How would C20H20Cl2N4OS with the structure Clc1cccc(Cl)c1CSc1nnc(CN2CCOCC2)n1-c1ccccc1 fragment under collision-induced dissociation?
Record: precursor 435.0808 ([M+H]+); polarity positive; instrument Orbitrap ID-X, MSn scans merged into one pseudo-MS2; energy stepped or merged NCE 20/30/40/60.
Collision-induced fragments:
- high (over 30%): 100.0754	158.9761	313.0434	348.0119	435.0804
- mid (5 to 30%): 56.0494	70.0649	89.0384	122.9995	280.0638	298.0202	312.0358	336.0120
- low (up to 5%): 41.0260	72.0806	205.0759
